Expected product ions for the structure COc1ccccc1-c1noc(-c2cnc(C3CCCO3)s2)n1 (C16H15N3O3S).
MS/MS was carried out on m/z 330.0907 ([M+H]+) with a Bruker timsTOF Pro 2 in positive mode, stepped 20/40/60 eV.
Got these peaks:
330.0914 71 C16H16N3O3S+
312.0813 21 C16H14N3O2S+
300.0809 4 C15H14N3O2S+
297.0573 7 C15H11N3O2S+
269.0681 4
255.0590 9
182.0282 100
154.0329 62 C7H8NOS+
137.0296 12 C7H7NS+
136.0225 14 C7H6NS+
124.0222 4 C6H6NS+
110.0605 48
82.0290 19
